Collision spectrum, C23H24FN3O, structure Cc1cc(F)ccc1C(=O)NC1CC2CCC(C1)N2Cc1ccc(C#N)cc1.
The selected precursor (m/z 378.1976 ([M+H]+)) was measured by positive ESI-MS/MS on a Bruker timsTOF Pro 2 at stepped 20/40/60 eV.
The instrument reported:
+++ (above 30% of base peak): [116.0499 [C8H6N+], 137.0401 [C8H6FO+], 378.1981 [C23H25FN3O+]]
++ (5-30%): [89.0391 [C7H5+], 91.0547 [C7H7+], 93.0704 [C7H9+], 109.0452 [C7H6F+], 154.0666 [C8H9FNO+], 225.1390 [C15H17N2+], 246.1293 [C15H17FNO+]]
+ (below 5%): [77.0392, 83.0298, 111.0607 [C7H8F+], 199.1232 [C13H15N2+]]
CCS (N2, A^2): 200.9
